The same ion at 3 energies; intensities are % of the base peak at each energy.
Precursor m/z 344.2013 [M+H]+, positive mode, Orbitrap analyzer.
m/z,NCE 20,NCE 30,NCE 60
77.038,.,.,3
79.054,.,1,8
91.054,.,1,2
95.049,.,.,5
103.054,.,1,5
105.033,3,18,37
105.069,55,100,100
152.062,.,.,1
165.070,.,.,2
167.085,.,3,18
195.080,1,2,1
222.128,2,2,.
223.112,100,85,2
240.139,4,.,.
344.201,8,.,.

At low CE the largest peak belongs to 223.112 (C16H15O+); by high CE, 105.069 (C8H9+) is largest.
Q: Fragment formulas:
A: 223.112 C16H15O+, 167.085 C13H11+, 105.069 C8H9+, 105.033 C7H5O+
Q: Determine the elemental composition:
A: C24H25NO
Q: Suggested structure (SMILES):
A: CC(c1ccccc1)N1CCC1C(O)(c1ccccc1)c1ccccc1
